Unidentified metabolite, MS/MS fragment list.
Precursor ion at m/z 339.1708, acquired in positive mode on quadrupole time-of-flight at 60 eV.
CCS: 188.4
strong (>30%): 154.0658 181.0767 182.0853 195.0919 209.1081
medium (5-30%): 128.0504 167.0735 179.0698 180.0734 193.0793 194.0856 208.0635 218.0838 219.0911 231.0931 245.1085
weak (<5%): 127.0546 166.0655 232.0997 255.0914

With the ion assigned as [M+H]+, the free molecule has mass 339.1708 - 1.0073 = 338.1635.
45 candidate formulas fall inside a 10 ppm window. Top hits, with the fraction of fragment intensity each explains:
C20H22N2O3 +1.4 ppm, 90%
C10H20F2N8O3 +2.6 ppm, 87%
C18H19FN6 -5.9 ppm, 89%
Formula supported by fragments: C20H22N2O3, +1.4 ppm, RDBE 11.
Assigned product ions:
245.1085 C17H13N2+, loss of C3H10O3
219.0911 C15H11N2+, loss of C5H12O3
209.1081 C14H13N2+, loss of C6H10O3
208.0635 C13H8N2O+, loss of C7H15O2
195.0919 C13H11N2+, loss of C7H12O3
194.0856 C13H10N2+, loss of C7H13O3
182.0853 C12H10N2+, loss of C8H13O3
181.0767 C12H9N2+, loss of C8H14O3
167.0735 C12H9N+, loss of C8H14NO3
Our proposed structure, CCn1c2ccccc2c2cc(NC(=O)C(O)C3(O)CCC3)ccc21, matches the formula C20H22N2O3.
